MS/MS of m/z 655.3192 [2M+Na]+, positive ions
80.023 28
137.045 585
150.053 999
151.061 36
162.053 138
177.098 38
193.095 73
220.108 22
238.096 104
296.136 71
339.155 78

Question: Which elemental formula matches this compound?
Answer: C15H20N6O2
Question: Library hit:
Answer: 2-[3-hydroxy-1-(1-phenyl-1H-1,2,3,4-tetrazol-5-yl)piperidin-3-yl]-N-methylacetamide
Question: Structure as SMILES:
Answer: O=C(CC1(O)CCCN(c2nnnn2-c2ccccc2)C1)NC
Question: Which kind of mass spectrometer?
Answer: Bruker timsTOF Pro 2
Question: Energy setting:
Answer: 60 eV
Question: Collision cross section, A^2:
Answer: 240.3
